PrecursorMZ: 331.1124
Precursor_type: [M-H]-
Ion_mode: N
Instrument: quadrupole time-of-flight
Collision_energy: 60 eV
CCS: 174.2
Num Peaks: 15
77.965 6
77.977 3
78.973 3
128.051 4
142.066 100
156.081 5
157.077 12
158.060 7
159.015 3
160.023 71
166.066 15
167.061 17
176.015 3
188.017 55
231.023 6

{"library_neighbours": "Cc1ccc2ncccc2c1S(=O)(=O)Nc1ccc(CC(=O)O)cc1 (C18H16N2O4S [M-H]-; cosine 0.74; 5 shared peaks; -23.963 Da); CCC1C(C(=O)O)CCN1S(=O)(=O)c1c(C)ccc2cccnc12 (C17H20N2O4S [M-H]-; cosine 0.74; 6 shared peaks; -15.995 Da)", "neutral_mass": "332.1195", "formula": "C17H20N2O3S", "fragments": "231.023 C11H7N2O2S-; 188.017 C10H6NOS-; 160.023 C9H6NS-; 142.066 C10H8N-; 77.965 NO2S-", "smiles": "Cc1ccc2ncccc2c1S(=O)(=O)NC1CC(O)C12CCC2"}
